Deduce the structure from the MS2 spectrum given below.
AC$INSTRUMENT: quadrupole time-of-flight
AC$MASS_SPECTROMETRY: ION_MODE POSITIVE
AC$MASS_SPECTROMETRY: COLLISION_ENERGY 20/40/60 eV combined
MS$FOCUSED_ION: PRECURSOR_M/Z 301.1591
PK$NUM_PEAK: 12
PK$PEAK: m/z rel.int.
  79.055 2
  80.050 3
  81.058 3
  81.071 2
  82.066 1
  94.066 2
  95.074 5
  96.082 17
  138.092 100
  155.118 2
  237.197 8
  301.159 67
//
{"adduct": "[M+H]+", "neutral_mass": "300.1508", "precursor_ion": "C14H25N2O3S+", "fragments": "138.092 C8H12NO+, 96.082 C6H10N+, 95.074 C6H9N+, 81.058 C5H7N+, 80.050 C5H6N+", "formula": "C14H24N2O3S", "rdbe": "4", "groups": "sulfonamide", "smiles": "Cc1noc(C)c1CC(C)NS(=O)(=O)C1(C(C)C)CC1", "name": "N-[1-(3,5-dimethyl-1,2-oxazol-4-yl)propan-2-yl]-1-(propan-2-yl)cyclopropane-1-sulfonamide"}
